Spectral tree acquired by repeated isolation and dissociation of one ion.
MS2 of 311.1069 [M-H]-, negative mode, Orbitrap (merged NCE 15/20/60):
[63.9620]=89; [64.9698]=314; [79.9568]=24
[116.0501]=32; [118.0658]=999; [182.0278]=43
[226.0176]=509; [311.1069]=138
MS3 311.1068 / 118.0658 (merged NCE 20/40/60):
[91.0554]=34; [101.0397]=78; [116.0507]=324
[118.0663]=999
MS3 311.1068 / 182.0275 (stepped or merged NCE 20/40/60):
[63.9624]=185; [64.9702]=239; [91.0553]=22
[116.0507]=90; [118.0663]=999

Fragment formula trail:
C14H19N2O4S-, minus C6H11NO4S gives C8H8N-
C14H19N2O4S-, minus C6H11NO2 gives C8H8NO2S-
- Composition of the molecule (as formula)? C14H20N2O4S
- Can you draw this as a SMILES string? CC1CCCN1S(=O)(=O)NC(Cc1ccccc1)C(=O)O
